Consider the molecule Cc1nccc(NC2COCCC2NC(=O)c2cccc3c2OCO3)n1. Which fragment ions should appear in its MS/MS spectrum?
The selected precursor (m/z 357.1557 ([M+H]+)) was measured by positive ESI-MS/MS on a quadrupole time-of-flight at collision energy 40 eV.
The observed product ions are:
83.0493	129	C5H7O+
95.0603	27	C5H7N2+
109.0760	20
110.0716	349	C5H8N3+
122.0718	186	C6H8N3+
136.0873	73	C7H10N3+
149.0239	999	C8H5O3+
162.1032	128	C9H12N3+
164.0824	187	C8H10N3O+
174.1031	91	C10H12N3+
192.1138	487	C10H14N3O+
339.1451	188	C18H19N4O3+
357.1553	180	C18H21N4O4+
